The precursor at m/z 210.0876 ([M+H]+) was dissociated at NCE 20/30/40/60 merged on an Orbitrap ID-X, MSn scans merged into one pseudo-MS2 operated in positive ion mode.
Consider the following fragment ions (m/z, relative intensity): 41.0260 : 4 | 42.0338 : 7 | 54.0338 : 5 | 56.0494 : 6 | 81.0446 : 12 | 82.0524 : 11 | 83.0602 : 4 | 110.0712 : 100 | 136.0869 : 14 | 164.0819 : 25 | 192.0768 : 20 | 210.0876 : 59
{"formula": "C9H11N3O3", "fragments": "192.0768 C9H10N3O2+; 164.0819 C8H10N3O+; 136.0869 C7H10N3+; 110.0712 C5H8N3+; 81.0446 C4H5N2+", "neutral_losses": "H2O (water) to 192.0768, CH2O2 (formic acid (or H2O + CO)) to 164.0819", "groups": "carboxylic acid; lactam; pyrazole", "smiles": "Cn1ccc(N2CC(C(=O)O)CC2=O)n1"}
